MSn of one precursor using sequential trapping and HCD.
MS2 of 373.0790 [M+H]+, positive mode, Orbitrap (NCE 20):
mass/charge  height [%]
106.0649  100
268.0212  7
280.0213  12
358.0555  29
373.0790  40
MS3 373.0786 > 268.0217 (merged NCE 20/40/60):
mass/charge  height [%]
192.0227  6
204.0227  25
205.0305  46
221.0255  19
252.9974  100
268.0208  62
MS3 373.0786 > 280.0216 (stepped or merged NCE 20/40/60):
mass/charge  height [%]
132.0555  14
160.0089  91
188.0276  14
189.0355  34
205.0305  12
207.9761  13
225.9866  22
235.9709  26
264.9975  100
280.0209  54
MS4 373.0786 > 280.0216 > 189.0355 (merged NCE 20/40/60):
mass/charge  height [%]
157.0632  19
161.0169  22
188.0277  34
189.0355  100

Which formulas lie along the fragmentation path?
C17H17N4O2S2+ -(C7H7N)-> C10H10N3O2S2+
C17H17N4O2S2+ -(C6H7N)-> C11H10N3O2S2+ -(C2H3O2S)-> C9H7N3S+
{"formula": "C17H16N4O2S2", "class": "Organoheterocyclic compounds / Thienopyrroles", "smiles": "Cn1c2cc([S+](C)[O-])sc2c2cnn(Cc3cccc(N)c3)c(=O)c21"}
